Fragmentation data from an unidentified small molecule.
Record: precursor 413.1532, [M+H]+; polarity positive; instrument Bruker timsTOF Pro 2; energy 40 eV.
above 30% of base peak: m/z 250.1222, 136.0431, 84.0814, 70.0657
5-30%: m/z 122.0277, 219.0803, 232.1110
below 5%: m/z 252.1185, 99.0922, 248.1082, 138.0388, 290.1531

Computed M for [M+H]+: 413.1532 - 1.0073 = 412.1459
Mass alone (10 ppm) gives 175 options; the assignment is C14H28N4O6S2, error +2.2 ppm, RDBE 3.
Breaking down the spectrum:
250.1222 C9H20N3O3S+, loss of C5H9NO3S
248.1082 C9H18N3O3S+, loss of C5H11NO3S
232.1110 C9H18N3O2S+, loss of C5H11NO4S
219.0803 C8H15N2O3S+, loss of C6H14N2O3S
136.0431 C4H10NO2S+, loss of C10H19N3O4S
122.0277 C3H8NO2S+, loss of C11H21N3O4S
99.0922 C5H11N2+, loss of C9H18N2O6S2
84.0814 C5H10N+, loss of C9H19N3O6S2
70.0657 C4H8N+, loss of C10H21N3O6S2
All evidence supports C14H28N4O6S2 with the connectivity CC(NS(C)(=O)=O)C(=O)NC1CC(N(C)C(=O)C(C)(C)NS(C)(=O)=O)C1.
